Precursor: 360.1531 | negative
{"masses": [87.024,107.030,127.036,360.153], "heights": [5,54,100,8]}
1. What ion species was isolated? [M-H]-
2. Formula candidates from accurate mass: C19H21F2N3O2 (+0.5 ppm), C9H19F4N9O2 (+1.6 ppm), C14H21F6N3O (+4.1 ppm), C17H29ClNO3P (+8.4 ppm); 64 CHNOPSFCl formulas within 10 ppm
3. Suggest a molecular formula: C19H21F2N3O2
4. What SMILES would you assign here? Cc1ccc(F)c(C(=O)NC2CCOC2c2ccnn2CC2CC2)c1F
5. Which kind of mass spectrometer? Bruker timsTOF Pro 2
6. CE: 20/40/60 eV combined
7. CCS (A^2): 186.5
